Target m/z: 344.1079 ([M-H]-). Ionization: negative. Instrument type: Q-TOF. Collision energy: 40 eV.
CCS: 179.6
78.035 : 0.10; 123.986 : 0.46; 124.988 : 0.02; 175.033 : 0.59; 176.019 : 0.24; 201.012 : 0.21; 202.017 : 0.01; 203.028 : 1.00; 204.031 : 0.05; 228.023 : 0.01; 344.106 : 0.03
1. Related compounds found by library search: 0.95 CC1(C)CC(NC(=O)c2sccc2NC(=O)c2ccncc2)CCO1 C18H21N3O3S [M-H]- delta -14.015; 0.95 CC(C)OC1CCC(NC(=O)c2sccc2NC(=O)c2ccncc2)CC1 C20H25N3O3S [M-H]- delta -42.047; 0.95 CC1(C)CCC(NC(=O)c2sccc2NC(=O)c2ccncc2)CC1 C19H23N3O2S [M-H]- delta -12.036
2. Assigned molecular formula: C17H19N3O3S
3. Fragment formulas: 203.028 C10H7N2OS-, 175.033 C9H7N2S-, 123.986 C5H2NOS-
4. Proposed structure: O=C(Nc1ccsc1C(=O)NC1CCCCC1O)c1ccncc1
5. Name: N-(2-{[(1S,2S)-2-hydroxycyclohexyl]carbamoyl}thiophen-3-yl)pyridine-4-carboxamide
